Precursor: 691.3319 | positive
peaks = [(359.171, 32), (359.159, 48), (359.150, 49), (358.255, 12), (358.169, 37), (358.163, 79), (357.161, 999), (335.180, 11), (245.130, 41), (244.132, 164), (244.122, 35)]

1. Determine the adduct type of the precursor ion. [2M+Na]+
2. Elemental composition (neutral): C18H26N2O2S
3. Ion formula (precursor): C36H52N4NaO4S2+
4. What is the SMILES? Cc1csc(CC2(O)CCN(C(=O)C(C3CC3)C3CC3)CC2)n1
5. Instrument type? Bruker timsTOF Pro 2
6. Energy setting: 40 eV
7. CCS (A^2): 263.4
